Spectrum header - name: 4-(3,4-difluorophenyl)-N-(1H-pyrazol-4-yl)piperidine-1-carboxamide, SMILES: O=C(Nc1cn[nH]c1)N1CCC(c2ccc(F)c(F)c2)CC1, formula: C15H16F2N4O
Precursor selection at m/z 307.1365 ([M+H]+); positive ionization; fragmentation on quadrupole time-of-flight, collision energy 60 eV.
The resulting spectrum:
{"msms": {"101.0205": 6,"101.0391": [4, "C8H5+"],"107.0302": 3,"110.0355": [2, "C4H4N3O+"],"119.0298": 3,"127.0360": [100, "C7H5F2+"],"133.0456": 21,"139.0361": [5, "C8H5F2+"],"141.0527": [13, "C8H7F2+"],"146.0534": 9,"151.0359": [12, "C9H5F2+"],"153.0518": [19, "C9H7F2+"],"164.0439": [6, "C10H6F2+"],"165.0511": [6, "C10H7F2+"],"166.0591": [5, "C10H8F2+"]}}
